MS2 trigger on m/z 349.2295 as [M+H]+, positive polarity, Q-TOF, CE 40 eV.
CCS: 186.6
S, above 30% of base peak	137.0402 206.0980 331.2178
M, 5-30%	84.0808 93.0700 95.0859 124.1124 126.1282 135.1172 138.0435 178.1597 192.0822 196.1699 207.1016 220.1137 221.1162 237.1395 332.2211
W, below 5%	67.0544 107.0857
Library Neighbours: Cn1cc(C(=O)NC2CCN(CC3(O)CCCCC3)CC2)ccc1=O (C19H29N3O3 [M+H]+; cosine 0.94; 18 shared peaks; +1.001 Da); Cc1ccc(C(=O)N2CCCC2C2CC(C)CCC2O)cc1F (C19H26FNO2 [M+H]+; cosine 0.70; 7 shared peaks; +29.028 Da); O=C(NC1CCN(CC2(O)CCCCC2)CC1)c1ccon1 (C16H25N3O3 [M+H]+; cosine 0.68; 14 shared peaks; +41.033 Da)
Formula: C20H29FN2O2
Precursor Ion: C20H30FN2O2+
Diagnostic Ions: 84.0808 = tetrahydropyridinium (piperidine type)
Smiles: Cc1cccc(C(=O)NC2CCN(CC3(O)CCCCC3)CC2)c1F
